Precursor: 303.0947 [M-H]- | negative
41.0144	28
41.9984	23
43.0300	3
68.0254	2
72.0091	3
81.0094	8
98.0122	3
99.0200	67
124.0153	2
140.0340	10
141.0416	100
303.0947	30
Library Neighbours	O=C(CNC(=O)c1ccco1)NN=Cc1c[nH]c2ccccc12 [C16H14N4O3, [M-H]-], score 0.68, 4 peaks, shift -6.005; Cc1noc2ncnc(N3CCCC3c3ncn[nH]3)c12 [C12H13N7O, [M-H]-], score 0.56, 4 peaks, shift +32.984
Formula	C10H16N4O7
Fragments	141.0416 C4H5N4O2-; 140.0340 C4H4N4O2-; 41.9984 CNO-
Class	Organic oxygen compounds / Organooxygen compounds
Name	Vicine
Smiles	Nc1nc(=O)c(OC2OC(CO)C(O)C(O)C2O)c(N)[nH]1
Reported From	Vicia faba, Momordica charantia and others
Instrument	Orbitrap ID-X, MSn scans merged into one pseudo-MS2
Collision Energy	NCE 20/30/40/60 merged
